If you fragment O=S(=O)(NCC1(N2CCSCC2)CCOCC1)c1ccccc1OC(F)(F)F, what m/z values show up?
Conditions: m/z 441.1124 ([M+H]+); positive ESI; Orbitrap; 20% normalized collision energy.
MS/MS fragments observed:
30-100%: [104.0525, 308.0561, 441.1116]
5-30%: [97.0644, 338.0662]
0-5%: [113.0832, 116.0527]
